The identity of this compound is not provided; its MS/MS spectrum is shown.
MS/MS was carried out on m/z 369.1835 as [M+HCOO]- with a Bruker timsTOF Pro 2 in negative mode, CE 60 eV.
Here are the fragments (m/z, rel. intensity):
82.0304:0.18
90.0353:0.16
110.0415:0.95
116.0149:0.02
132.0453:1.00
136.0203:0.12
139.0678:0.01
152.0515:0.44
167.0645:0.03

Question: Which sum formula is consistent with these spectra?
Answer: C17H25FN2O3
Question: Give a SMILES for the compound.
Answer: CC(=O)Nc1ccc(F)c(C(=O)NCC(C)(O)CCC(C)C)c1
